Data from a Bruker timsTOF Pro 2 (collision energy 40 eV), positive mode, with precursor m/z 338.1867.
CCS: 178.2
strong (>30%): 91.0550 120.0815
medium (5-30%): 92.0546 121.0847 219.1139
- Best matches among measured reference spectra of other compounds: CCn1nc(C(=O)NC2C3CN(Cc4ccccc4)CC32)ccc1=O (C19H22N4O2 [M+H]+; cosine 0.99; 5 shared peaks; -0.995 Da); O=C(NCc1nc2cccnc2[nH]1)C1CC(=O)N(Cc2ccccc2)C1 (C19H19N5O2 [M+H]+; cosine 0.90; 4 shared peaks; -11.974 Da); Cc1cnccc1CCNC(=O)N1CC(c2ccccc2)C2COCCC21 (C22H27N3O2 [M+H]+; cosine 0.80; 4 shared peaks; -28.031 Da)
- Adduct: [M+H]+
- Which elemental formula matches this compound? C20H23N3O2
- Identify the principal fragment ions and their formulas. 219.1139 C12H15N2O2+, 120.0815 C8H10N+, 91.0550 C7H7+
- Best-matching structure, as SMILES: Cc1cccc(CCNC(=O)C2CC(=O)N(Cc3ccccc3)C2)n1
